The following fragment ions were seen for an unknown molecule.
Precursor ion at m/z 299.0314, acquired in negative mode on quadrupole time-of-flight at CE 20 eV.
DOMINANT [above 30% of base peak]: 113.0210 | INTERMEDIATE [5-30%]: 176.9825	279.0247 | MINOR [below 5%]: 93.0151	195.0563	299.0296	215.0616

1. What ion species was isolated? [M-H]-
2. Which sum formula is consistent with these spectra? C12H10F2N2O3S
3. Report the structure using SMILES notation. Cc1ccc(NS(=O)(=O)c2c(F)cccc2F)c(O)n1
4. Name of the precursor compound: 2,6-difluoro-N-(2-hydroxy-6-methylpyridin-3-yl)benzene-1-sulfonamide
